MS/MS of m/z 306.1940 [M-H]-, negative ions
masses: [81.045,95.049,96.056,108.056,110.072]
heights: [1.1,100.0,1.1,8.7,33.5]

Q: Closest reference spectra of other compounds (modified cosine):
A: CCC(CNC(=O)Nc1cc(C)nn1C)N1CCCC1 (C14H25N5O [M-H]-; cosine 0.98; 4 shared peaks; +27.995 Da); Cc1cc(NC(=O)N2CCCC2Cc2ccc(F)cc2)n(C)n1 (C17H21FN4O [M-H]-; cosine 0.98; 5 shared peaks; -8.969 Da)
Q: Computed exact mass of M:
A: 307.2008
Q: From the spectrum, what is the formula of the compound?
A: C15H25N5O2
Q: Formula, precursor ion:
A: C15H24N5O2-
Q: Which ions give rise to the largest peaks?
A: 110.072 C5H8N3-; 108.056 C5H6N3-; 95.049 C6H7O-
Q: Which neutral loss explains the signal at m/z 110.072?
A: C10H16N2O2
Q: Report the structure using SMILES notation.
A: C(=O)(C(NC(=O)Nc1cc(C)nn1C)C(C)C)N1CCCC1
Q: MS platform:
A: Bruker timsTOF Pro 2
Q: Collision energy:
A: 60 eV
Q: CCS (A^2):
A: 182.0
